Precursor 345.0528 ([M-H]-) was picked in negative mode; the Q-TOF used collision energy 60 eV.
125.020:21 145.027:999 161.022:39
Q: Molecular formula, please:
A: C14H13F3N2O3S
Q: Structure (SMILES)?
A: Cc1noc(C2CC2)c1NS(=O)(=O)c1cccc(C(F)(F)F)c1
